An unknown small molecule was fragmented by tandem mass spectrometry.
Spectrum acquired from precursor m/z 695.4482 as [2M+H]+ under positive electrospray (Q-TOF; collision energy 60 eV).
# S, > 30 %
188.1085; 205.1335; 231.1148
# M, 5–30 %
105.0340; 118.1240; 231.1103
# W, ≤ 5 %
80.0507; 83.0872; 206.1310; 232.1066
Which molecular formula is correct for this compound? C19H29N3O3
Best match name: 1-(1-benzoylpiperidin-4-yl)-3-(1-hydroxy-2,3-dimethylbutan-2-yl)urea
In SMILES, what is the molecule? CC(C)C(C)(CO)NC(=O)NC1CCN(C(=O)c2ccccc2)CC1
